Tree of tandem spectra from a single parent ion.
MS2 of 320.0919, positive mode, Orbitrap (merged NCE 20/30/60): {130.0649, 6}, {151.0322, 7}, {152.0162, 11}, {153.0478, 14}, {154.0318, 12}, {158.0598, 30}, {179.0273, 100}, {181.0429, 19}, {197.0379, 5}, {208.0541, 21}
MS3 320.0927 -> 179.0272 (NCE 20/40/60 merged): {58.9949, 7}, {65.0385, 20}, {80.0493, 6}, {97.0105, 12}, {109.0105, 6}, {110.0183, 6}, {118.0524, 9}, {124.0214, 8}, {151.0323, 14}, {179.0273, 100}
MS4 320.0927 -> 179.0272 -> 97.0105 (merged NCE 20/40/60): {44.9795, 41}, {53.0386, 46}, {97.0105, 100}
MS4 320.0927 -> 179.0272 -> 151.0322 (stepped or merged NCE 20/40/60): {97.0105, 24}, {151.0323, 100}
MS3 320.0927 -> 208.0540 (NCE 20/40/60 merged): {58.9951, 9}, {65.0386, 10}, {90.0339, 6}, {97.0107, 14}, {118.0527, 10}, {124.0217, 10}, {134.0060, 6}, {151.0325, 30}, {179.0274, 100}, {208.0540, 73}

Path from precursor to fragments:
C12H14N7O2S+ -(C3H4N4O)-> C9H10N3OS+
Adduct: [M+H]+
Formula: C12H13N7O2S
Smiles: Cc1noc(CNC(=O)c2c(-n3cnnn3)sc(C)c2C)n1
